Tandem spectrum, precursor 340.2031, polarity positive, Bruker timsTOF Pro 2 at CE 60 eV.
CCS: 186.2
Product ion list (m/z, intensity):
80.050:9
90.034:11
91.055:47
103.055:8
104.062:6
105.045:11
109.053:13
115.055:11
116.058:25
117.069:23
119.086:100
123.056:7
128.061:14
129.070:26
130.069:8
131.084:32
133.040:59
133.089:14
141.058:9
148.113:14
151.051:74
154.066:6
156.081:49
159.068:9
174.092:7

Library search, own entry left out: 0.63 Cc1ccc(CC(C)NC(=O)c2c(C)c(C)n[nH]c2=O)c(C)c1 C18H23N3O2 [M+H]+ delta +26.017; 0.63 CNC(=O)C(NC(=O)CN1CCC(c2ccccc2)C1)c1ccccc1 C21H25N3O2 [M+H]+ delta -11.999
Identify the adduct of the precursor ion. [M+H]+
Determine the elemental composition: C20H25N3O2
Anything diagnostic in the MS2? 91.055 = benzyl/tropylium
Functional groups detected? urea; benzene ring; pyridine
Proposed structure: Cc1ccc2c(c1)CCN(C(=O)NCc1ccnc(OC(C)C)c1)C2
